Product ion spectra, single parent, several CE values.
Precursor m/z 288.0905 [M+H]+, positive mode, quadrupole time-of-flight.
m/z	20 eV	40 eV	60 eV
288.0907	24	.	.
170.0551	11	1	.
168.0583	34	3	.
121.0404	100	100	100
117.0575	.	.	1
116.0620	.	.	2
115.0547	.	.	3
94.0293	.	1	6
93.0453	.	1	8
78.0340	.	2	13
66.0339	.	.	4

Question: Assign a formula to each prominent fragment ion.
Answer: 168.0583 C9H11ClN+, 121.0404 C6H5N2O+, 78.0340 C5H4N+
Question: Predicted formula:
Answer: C15H14ClN3O
Question: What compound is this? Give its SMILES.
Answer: O=C(Nc1cccnc1)N1CCc2c(Cl)cccc2C1
